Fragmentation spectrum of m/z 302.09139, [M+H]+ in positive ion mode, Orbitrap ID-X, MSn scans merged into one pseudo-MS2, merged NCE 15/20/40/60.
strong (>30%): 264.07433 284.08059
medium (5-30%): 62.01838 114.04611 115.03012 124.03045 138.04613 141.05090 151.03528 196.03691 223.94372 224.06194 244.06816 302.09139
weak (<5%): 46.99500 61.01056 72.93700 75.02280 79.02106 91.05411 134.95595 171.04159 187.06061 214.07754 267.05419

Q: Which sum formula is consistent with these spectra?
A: C13H11F4N3O
Q: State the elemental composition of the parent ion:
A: C13H12F4N3O+
